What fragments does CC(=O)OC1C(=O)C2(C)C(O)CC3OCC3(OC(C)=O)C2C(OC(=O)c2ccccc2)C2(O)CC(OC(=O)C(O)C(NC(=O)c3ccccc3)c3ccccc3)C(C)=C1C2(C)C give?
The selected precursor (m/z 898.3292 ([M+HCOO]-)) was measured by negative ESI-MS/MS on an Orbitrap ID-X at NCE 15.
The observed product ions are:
121.029/1.000
266.080/0.042
284.091/0.042
319.153/0.078
361.165/0.045
373.164/0.070
403.173/0.043
525.211/0.797
